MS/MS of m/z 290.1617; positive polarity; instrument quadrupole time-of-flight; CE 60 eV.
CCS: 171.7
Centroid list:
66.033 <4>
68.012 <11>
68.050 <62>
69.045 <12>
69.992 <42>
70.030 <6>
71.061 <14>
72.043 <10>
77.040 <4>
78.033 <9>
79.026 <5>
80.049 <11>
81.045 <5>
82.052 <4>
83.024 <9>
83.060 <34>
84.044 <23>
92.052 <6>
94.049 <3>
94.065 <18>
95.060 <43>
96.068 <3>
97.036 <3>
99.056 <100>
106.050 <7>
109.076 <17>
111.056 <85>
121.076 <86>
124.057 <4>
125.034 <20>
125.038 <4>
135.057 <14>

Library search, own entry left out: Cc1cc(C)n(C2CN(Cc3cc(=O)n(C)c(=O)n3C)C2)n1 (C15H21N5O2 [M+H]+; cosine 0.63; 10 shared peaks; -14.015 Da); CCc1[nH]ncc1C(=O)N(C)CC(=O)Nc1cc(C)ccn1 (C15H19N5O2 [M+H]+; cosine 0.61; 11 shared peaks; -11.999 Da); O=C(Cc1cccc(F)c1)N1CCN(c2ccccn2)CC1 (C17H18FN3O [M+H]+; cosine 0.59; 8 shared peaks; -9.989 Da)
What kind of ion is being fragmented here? [M+H]+
Formula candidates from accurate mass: C9H22F3N5S (-1.3 ppm), C14H19N5O2 (+1.9 ppm), C11H20FN5O3 (-2.1 ppm), C11H23ClF3N3 (+4.0 ppm), C13H24ClN3O2 (-4.4 ppm); 12 CHNOPSFCl formulas within 10 ppm
What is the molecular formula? C14H19N5O2
Fragment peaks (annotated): 121.076 C7H9N2+, 111.056 C5H7N2O+, 99.056 C4H7N2O+
Known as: N-(5-methyl-1,2-oxazol-3-yl)-3-[3-(4-methyl-1H-pyrazol-1-yl)azetidin-1-yl]propanamide
What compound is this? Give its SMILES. Cc1cnn(C2CN(CCC(=O)Nc3cc(C)on3)C2)c1
